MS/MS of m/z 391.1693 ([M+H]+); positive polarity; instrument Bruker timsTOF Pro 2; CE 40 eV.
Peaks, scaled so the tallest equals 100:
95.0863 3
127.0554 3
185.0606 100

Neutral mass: 390.1613. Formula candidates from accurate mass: C20H26N2O4S (+1.8 ppm), C15H24ClF5N4 (+2.7 ppm), C12H31ClN6O2S2 (-4.7 ppm), C16H22N8O2S (+8.7 ppm); 117 CHNOPSFCl formulas within 10 ppm. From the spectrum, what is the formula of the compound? C20H26N2O4S. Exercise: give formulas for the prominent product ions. 185.0606 C12H9O2+. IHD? 9. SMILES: COc1cc2ccccc2cc1C(=O)NCC1(NS(C)(=O)=O)CCCCC1.
